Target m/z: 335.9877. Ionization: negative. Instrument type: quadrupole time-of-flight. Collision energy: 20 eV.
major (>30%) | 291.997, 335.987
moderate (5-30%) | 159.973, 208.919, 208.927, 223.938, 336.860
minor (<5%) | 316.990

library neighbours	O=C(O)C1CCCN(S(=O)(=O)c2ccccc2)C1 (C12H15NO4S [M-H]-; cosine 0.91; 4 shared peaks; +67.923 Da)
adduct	[M-H]-
neutral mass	336.9942
formula	C12H13Cl2NO4S
precursor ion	C12H12Cl2NO4S-
name	1-(3,4-dichlorobenzenesulfonyl)piperidine-4-carboxylic acid
smiles	O=C(O)C1CCN(S(=O)(=O)c2ccc(Cl)c(Cl)c2)CC1
